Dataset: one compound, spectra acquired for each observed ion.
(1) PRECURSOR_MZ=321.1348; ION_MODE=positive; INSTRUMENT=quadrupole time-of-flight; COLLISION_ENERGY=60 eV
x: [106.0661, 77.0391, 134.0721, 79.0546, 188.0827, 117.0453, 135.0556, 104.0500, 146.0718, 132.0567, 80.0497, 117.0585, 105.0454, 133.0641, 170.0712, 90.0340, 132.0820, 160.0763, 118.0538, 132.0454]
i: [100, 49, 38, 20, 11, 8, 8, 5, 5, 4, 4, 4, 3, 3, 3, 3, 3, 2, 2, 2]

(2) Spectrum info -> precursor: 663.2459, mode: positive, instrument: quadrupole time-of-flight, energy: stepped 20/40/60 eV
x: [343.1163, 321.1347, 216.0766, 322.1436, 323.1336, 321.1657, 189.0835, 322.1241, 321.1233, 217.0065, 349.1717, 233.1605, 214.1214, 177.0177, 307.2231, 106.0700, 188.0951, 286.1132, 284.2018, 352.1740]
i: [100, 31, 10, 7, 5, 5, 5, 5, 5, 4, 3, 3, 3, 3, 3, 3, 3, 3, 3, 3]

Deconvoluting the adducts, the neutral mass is 320.1275 from 321.1348 as [M+H]+; 320.1283 from 663.2459 as [2M+Na]+.
1. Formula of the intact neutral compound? C18H16N4O2
2. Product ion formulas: from the [M+H]+ precursor, 188.0827 C10H10N3O+, 134.0721 C7H8N3+, 106.0661 C7H8N+, 79.0546 C6H7+, 77.0391 C6H5+
3. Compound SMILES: O=C(Nc1ccc2c[nH]nc2c1)C1CC(=O)N(c2ccccc2)C1
